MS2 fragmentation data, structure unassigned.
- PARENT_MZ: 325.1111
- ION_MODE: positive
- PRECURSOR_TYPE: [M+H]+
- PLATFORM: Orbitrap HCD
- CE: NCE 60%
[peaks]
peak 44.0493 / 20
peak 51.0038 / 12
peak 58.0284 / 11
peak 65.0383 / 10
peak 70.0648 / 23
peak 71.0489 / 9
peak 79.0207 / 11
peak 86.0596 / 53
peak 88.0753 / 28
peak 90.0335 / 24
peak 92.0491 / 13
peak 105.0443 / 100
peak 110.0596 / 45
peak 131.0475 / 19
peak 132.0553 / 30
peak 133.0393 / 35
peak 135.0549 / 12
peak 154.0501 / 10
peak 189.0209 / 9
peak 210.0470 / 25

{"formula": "C14H14F2N4O3", "smiles": "c1cc(NC(=O)N2CCCCO2)ccc1-c1noc(C(F)F)n1", "name": "N-{4-[5-(difluoromethyl)-1,2,4-oxadiazol-3-yl]phenyl}-1,2-oxazinane-2-carboxamide"}
